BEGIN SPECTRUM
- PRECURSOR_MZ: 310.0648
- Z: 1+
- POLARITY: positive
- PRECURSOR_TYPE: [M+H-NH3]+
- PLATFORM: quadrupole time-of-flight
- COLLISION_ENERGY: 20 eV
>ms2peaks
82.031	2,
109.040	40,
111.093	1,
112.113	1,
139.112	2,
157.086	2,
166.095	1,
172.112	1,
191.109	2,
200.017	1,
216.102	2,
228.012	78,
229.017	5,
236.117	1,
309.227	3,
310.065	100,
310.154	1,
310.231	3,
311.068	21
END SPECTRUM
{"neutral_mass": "326.0837", "formula": "C16H14N4O2S", "fragments": "228.012 C12H6NO2S+, 109.040 C5H5N2O+", "smiles": "Cn1nccc1C(=O)Nc1sc(-c2ccccc2)cc1C(N)=O"}
